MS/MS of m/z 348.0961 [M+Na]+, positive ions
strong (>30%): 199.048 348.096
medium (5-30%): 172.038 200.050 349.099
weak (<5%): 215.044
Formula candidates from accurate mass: C17H21ClFNS (+0.5 ppm), C10H12F5N7 (-1.7 ppm), C17H15N3O4 (+1.9 ppm), C15H20FN3S2 (-4.3 ppm), C13H21ClFNO5 (-7.2 ppm); 56 CHNOPSFCl formulas within 10 ppm
Composition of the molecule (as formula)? C17H15N3O4
Groups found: amide, methoxy, benzene ring
Report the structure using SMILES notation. COc1ccc(-c2nonc2NC(=O)c2cccc(OC)c2)cc1
Instrument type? Bruker timsTOF Pro 2
Which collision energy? 20 eV
Collision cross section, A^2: 192.3
